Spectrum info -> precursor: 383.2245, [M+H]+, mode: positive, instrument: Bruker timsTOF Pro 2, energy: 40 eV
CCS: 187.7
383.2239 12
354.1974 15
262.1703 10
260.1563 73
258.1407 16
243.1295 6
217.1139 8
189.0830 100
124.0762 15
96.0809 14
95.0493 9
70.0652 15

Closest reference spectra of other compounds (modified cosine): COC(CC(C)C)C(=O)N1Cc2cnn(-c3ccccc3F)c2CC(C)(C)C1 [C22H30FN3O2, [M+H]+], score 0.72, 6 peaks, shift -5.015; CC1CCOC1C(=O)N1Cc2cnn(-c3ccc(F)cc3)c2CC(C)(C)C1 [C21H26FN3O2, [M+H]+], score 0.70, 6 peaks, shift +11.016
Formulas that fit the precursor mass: C22H27FN4O (+0.9 ppm), C12H25F3N10O (+1.9 ppm), C18H35FO5S (-4.4 ppm); 50 CHNOPSFCl formulas within 10 ppm
From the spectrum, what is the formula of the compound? C22H27FN4O
Assign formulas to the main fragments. 260.1563 C15H19FN3+, 258.1407 C15H17FN3+, 189.0830 C11H10FN2+
Detected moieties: amide; secondary amine; benzene ring; pyrrolidine; pyrazole; aryl fluoride
Candidate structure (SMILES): CC1(C)Cc2c(cnn2-c2ccccc2F)CN(C(=O)C2CC23CCNC3)C1
